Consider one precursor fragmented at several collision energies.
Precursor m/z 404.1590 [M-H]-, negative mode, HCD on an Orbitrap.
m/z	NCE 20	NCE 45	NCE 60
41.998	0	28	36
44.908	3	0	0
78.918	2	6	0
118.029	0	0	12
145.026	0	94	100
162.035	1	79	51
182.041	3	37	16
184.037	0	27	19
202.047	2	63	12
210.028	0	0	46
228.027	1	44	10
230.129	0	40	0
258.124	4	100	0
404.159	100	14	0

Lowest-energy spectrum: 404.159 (C21H21F3N3O2-) on top. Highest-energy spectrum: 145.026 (C7H4F3-) on top.
FORMULA: C21H22F3N3O2
SMILES: O=C(CNC(=O)c1cccc(C(F)(F)F)c1)NC1CCN(Cc2ccccc2)C1
